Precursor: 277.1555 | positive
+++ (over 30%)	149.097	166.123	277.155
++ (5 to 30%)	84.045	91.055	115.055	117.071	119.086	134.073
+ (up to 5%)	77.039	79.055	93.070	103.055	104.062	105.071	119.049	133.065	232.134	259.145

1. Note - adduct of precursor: [M+H]+
2. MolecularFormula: C15H20N2O3
3. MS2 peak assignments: 166.123 C10H16NO+, 149.097 C10H13O+, 134.073 C9H10O+, 119.086 C9H11+, 117.071 C9H9+, 115.055 C9H7+, 91.055 C7H7+, 84.045 C4H6NO+
4. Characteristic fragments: 91.055 = benzyl/tropylium
5. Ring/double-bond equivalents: 7
6. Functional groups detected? amide, lactam, methoxy, benzene ring
7. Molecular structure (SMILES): C(CNC(=O)C1CCC(=O)N1)c1ccc(C)c(OC)c1
8. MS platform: Bruker timsTOF Pro 2
9. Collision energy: stepped 20/40/60 eV
